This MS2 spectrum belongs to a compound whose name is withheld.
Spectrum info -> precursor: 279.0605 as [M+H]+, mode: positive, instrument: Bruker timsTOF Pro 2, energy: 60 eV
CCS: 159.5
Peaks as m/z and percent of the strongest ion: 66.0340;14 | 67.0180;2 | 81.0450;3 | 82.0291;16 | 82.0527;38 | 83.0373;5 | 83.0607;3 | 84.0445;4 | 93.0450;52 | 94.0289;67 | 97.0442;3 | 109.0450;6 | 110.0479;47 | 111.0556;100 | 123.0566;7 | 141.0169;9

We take [M+H]+, so the intact neutral weighs 279.0605 - 1.0073 = 278.0532 Da.
Formula: C13H11FN2O2S, +2.5 ppm, RDBE 9 (one of 48 candidates at 10 ppm).
Fragment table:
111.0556 C5H7N2O+, loss of C8H5FOS
110.0479 C5H6N2O+, loss of C8H6FOS
94.0289 C5H4NO+, loss of C8H8FNOS
93.0450 C5H5N2+, loss of C8H7FO2S
82.0527 C4H6N2+, loss of C9H6FO2S
Here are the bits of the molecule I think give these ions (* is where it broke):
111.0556 *Nc1ncccc1O
110.0479 *Nc1ncccc1O
94.0289 *c1ncccc1O
93.0450 *Nc1ncccc1*
Solution: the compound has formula C13H11FN2O2S and SMILES O=C(CSc1ccc(F)cc1)Nc1ncccc1O.
